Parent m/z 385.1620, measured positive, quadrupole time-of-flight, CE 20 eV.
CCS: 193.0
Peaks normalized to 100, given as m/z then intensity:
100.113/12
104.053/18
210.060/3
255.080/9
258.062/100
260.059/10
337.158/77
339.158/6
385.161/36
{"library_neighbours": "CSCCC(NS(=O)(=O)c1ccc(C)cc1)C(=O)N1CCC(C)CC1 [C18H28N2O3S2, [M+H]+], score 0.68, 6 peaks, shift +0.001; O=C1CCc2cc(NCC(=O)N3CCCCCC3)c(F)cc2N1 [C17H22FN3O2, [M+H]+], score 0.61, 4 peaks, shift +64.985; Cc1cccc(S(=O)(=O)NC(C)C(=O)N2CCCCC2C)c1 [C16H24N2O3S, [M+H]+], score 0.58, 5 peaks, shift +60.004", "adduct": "[M+H]+", "formula": "C18H28N2O3S2", "fragments": "337.158 C17H25N2O3S+; 258.062 C11H16NO2S2+; 104.053 C4H10NS+", "smiles": "CSCCC(NS(=O)(=O)c1ccc(C)cc1)C(=O)NC1CCCCC1", "name": "N-cyclohexyl-2-(4-methylbenzenesulfonamido)-4-(methylsulfanyl)butanamide"}
